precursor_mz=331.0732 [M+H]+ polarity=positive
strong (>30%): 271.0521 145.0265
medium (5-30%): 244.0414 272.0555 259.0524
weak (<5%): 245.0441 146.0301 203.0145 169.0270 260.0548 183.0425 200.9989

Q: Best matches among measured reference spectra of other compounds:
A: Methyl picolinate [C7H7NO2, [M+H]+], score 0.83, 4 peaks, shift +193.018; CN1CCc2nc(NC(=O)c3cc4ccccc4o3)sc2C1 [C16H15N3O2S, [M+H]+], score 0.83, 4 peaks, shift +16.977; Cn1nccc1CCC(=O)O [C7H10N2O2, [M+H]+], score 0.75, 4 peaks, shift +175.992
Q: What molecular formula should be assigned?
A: C14H13F3N2O2S
Q: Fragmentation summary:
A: 271.0521 C12H10F3N2S+; 244.0414 C11H9F3NS+; 145.0265 C7H4F3+
Q: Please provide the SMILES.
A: COCC(=O)Nc1nc(C)c(Cc2ccc(F)c(F)c2F)s1
Q: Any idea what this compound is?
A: 2-methoxy-N-{4-methyl-5-[(2,3,4-trifluorophenyl)methyl]-1,3-thiazol-2-yl}acetamide
Q: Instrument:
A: Bruker timsTOF Pro 2
Q: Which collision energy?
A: 40 eV
Q: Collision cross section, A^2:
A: 170.6
